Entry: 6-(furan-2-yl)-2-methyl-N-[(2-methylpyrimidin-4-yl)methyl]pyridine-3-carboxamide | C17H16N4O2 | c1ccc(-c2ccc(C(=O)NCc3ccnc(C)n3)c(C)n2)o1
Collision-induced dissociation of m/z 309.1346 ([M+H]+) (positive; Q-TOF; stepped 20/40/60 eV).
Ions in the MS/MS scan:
77.0390 58 C6H5+
103.0545 162
130.0657 179 C9H8N+
140.0501 22 C10H6N+
158.0607 528 C10H8NO+
160.0766 24 C10H10NO+
186.0558 999 C11H8NO2+
309.1352 470 C17H17N4O2+
CCS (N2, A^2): 176.0
